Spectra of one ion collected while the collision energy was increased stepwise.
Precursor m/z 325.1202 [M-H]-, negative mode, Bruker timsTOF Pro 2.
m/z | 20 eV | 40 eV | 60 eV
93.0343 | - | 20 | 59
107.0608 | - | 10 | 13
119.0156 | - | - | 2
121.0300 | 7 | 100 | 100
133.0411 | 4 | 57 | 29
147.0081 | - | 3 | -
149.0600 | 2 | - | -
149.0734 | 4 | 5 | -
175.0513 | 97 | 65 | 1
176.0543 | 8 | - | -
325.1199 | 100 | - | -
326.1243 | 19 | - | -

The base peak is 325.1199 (C18H17N2O4-) when the collision energy is low and 121.0300 (C7H5O2-) when it is high.
Peak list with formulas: 175.0513 C9H7N2O2-; 133.0411 C7H5N2O-; 121.0300 C7H5O2-; 107.0608 C6H7N2-; 93.0343 C6H5O-
Formula: C18H18N2O4
SMILES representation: CC(=O)Nc1cccc(NC(=O)Cc2ccc3c(c2)OCCO3)c1
